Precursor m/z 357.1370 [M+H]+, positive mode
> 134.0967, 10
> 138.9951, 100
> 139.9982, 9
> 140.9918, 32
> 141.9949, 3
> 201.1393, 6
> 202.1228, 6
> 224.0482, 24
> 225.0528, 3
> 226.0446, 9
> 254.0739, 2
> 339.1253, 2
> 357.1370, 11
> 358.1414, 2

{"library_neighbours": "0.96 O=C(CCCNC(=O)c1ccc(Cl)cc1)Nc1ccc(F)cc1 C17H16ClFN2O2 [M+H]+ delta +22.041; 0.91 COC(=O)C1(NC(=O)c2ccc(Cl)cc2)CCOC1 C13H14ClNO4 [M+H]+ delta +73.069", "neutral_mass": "356.1292", "candidate_formulas": "C20H21ClN2O2 (+1.6 ppm), C12H22ClF5N2O2 (+2.0 ppm), C18H17F5N2 (-4.1 ppm), C13H24O11 (-6.0 ppm); 81 CHNOPSFCl formulas within 10 ppm", "formula": "C20H21ClN2O2", "fragments": "224.0482 C11H11ClNO2+; 202.1228 C13H16NO+; 201.1393 C13H17N2+; 138.9951 C7H4ClO+; 134.0967 C9H12N+", "smiles": "O=C(CCCNC(=O)c1ccc(Cl)cc1)Nc1ccc2c(c1)CCC2", "instrument": "Bruker timsTOF Pro 2", "collision_energy": "20 eV", "ccs": "196.4"}
